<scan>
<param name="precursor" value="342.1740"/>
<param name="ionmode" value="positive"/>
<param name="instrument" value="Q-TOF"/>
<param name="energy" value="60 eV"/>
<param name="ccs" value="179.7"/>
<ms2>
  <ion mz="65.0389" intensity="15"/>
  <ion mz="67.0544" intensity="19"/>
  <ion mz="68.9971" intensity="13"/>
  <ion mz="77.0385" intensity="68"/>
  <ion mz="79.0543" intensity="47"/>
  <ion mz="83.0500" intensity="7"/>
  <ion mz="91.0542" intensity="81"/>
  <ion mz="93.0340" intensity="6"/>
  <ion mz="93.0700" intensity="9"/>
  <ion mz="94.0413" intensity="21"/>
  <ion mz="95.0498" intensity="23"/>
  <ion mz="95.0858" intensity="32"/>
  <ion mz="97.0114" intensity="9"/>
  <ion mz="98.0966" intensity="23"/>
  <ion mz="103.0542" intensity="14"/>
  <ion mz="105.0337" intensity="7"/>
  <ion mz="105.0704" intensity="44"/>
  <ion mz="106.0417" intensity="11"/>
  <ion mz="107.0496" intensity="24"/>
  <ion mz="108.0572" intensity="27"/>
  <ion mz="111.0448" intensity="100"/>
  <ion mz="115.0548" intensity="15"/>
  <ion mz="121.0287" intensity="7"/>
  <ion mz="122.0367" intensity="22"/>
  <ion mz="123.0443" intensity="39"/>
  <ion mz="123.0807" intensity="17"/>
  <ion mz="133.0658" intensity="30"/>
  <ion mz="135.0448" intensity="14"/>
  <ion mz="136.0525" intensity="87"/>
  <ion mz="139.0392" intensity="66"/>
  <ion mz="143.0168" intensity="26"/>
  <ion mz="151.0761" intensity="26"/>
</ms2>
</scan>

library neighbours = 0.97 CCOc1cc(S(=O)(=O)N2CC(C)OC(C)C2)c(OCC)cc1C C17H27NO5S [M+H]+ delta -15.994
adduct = [M+H]+
neutral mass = 341.1661
formula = C17H27NO4S
fragments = 151.0761 C9H11O2+; 143.0168 C6H7O2S+; 133.0658 C9H9O+; 105.0704 C8H9+; 98.0966 C6H12N+; 79.0543 C6H7+; 77.0385 C6H5+; 67.0544 C5H7+
smiles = CCOc1cc(S(=O)(=O)N2CCC(C)CC2)c(OCC)cc1C
